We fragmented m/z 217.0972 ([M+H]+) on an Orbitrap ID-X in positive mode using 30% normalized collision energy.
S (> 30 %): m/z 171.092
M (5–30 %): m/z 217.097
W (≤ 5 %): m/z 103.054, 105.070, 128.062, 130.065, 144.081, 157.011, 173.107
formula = C12H12N2O2
precursor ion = C12H13N2O2+
fragments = 171.092 C11H11N2+
groups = carboxylic acid; benzene ring; pyrazole
smiles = OC(=O)Cn1cc(-c2ccccc2)c(C)n1
